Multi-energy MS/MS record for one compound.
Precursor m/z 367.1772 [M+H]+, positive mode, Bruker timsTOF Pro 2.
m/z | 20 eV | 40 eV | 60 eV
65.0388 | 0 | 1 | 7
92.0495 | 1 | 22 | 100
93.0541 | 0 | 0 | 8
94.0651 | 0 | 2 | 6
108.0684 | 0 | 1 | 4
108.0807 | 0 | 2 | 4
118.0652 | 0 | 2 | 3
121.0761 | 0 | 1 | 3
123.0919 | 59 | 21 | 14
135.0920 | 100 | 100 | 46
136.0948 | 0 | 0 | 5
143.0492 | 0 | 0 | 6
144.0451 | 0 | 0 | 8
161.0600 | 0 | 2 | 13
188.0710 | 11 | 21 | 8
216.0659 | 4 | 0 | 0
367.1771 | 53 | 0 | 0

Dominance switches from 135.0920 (C8H11N2+) to 92.0495 (C6H6N+) across the collision energy range.
1. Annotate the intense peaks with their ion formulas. 188.0710 C11H10NO2+, 135.0920 C8H11N2+, 123.0919 C7H11N2+, 92.0495 C6H6N+
2. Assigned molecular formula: C20H22N4O3
3. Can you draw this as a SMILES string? C(C)(C(=O)NCc1cccnc1N(C)C)N1C(=O)c2ccc(C)cc2C1=O
